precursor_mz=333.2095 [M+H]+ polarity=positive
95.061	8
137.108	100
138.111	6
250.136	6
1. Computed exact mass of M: 332.2012
2. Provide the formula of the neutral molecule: C18H25FN4O
3. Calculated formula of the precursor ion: C18H26FN4O+
4. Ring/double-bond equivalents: 8
5. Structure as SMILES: Cc1nn(C(C)C)cc1CN1CCC(Oc2ncccc2F)CC1
6. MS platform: Bruker timsTOF Pro 2
7. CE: 20 eV
8. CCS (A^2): 187.4
